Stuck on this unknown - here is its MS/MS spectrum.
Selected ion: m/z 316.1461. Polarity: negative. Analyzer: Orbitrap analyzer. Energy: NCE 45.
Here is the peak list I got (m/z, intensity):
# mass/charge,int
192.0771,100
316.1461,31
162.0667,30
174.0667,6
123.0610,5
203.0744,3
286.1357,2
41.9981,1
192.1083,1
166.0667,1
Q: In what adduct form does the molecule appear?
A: [M-H]-
Q: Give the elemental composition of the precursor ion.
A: C17H19FN3O2-
Q: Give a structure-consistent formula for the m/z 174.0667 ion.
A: C9H8N3O-
Q: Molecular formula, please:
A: C17H20FN3O2
Q: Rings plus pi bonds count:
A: 9
Q: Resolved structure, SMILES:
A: c1(C)cc(C(=O)Nc2cc(C3CCOCC3)[nH]n2)cc(C)c1F
